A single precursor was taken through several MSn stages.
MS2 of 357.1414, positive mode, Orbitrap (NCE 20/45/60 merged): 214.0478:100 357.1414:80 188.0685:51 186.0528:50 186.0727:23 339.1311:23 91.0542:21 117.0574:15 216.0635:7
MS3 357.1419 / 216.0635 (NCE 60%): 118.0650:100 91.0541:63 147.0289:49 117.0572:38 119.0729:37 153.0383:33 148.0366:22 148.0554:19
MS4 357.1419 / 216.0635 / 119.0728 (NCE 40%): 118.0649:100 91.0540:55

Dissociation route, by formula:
C17H20F3N2O3+, minus C7H11NO2 gives C10H9F3NO+, minus C2F3O gives C8H9N+
{"adduct": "[M+H]+", "formula": "C17H19F3N2O3", "smiles": "O=C(O)CC1CCCN(C(=O)c2cc(C3CC3)nc(C(F)(F)F)c2)C1"}
